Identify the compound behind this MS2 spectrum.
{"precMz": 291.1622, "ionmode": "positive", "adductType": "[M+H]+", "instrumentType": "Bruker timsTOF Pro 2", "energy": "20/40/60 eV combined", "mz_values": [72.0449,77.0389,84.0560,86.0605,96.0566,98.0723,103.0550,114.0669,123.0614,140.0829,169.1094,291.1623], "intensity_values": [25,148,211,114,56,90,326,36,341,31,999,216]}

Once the [M+H]+ adduct is accounted for, M = 291.1622 - 1.0073 = 290.1549 Da.
Within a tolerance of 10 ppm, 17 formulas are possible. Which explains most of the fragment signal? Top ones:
C12H20F2N4O2 -1.8 ppm, 86%
C15H19FN4O +2.2 ppm, 100%
C8H16F2N10 +7.5 ppm, 49%
C10H22N6O2S +8.4 ppm, 72%
C12H23FN4OS -9.4 ppm, 86%
The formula C15H19FN4O best accounts for the observed fragments, at +2.2 ppm and RDBE 8.
Top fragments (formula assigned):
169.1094 C7H13N4O+, loss of C8H7F
123.0614 C8H8F+, loss of C7H12N4O
86.0605 C4H8NO+, loss of C11H12FN3
84.0560 C3H6N3+, loss of C12H14FNO
77.0389 C6H5+, loss of C9H15FN4O; phenyl
Fragment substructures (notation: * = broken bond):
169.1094 *N1CCOC(c2nncn2C)C1
123.0614 *C(C)c1ccccc1F
86.0605 *C1CN(*)CCO1
84.0560 *c1nncn1C
Spectrum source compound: CC(c1ccccc1F)N1CCOC(c2nncn2C)C1, C15H19FN4O.
